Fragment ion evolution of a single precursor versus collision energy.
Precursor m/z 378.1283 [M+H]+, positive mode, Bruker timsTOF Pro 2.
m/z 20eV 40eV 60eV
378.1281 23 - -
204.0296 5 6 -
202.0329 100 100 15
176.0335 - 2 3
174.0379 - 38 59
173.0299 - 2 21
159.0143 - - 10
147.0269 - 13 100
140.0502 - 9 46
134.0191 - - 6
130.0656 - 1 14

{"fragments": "202.0329 C11H8NOS+, 174.0379 C10H8NS+, 173.0299 C10H7NS+, 140.0502 C10H6N+, 130.0656 C9H8N+", "formula": "C21H19N3O2S", "smiles": "Cc1nc(-c2cccs2)ccc1C(=O)Nc1ccccc1N1CCCC1=O"}
